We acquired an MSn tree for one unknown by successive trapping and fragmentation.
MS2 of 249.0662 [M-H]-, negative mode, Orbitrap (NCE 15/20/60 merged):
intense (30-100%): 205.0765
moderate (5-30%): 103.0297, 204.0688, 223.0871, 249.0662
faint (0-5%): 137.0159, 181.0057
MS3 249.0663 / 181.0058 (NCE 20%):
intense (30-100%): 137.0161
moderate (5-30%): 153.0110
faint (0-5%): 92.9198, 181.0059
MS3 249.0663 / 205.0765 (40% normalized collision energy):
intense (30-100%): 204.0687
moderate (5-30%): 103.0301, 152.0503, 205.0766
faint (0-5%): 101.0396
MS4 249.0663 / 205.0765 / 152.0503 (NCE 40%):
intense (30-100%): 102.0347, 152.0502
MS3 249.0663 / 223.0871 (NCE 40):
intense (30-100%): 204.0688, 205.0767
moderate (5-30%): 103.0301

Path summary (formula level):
C15H9N2O2-, minus CO2 gives C14H9N2-, minus C3H3N gives C11H6N-
1. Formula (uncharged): C15H10N2O2
2. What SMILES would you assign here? O=C(O)c1cc(-c2cccnc2)nc2ccccc12
